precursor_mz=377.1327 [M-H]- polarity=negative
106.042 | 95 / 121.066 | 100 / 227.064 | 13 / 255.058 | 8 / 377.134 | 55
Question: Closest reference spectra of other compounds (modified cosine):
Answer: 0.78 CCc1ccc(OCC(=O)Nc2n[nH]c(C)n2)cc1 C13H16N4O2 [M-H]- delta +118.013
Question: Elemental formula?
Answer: C22H22N2O2S
Question: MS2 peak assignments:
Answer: 227.064 C13H11N2S-; 121.066 C8H9O-; 106.042 C7H6O-
Question: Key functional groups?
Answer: amide, methoxy, benzene ring, thiazole
Question: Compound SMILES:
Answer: COc1cccc(CC(=O)NC2CCCc3nc(-c4ccccc4)sc32)c1
Question: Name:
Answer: 2-(3-methoxyphenyl)-N-(2-phenyl-4,5,6,7-tetrahydro-1,3-benzothiazol-7-yl)acetamide
Question: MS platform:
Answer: Bruker timsTOF Pro 2
Question: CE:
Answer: 20/40/60 eV combined
Question: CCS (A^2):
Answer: 193.7
